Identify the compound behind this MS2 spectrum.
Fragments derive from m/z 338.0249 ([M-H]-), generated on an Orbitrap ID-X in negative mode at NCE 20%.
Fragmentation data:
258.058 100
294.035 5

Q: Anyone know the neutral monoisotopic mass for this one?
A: 339.0332
Q: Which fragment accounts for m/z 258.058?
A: C14H12NO2S-
Q: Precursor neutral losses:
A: CO2 (carbon dioxide) to 294.035
Q: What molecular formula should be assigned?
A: C15H14ClNO4S
Q: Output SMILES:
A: c1c(S(=O)(=O)Nc2ccc(C)c(C)c2)ccc(Cl)c1C(=O)O
